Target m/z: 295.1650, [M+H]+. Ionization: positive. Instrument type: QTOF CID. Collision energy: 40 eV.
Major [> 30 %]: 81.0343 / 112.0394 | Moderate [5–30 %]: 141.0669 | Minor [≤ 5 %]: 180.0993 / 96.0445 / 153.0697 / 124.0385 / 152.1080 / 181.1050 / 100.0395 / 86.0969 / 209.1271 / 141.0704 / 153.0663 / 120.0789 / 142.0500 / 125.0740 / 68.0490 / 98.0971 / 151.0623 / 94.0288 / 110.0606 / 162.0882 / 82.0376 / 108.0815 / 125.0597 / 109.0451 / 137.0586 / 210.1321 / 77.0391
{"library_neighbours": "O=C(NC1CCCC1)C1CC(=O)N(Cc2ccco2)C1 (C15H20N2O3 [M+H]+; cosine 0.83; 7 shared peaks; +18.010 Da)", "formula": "C15H22N2O4", "smiles": "C1C(=O)N(Cc2ccco2)CC1C(=O)NCC(C)(O)CC", "name": "1-[(furan-2-yl)methyl]-N-(2-hydroxy-2-methylbutyl)-5-oxopyrrolidine-3-carboxamide"}
